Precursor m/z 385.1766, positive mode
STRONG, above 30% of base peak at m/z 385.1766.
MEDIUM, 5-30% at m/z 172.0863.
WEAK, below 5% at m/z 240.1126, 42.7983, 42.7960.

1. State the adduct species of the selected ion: [M+H]+
2. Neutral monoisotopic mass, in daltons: 384.1699
3. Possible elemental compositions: C16H27F3N2O3S (-0.3 ppm), C13H26ClFN6O4 (+1.3 ppm), C22H20N6O (-1.4 ppm), C13H29ClN6O3S (-4.5 ppm); 44 CHNOPSFCl formulas within 5 ppm
4. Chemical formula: C22H20N6O
5. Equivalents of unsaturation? 16
6. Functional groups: benzene ring, piperazine
7. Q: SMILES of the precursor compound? O=c1cc(N2CCN(c3cnc4ccccc4n3)CC2)c(-c2ccccc2)n[nH]1
8. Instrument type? Orbitrap ID-X
9. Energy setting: NCE 20
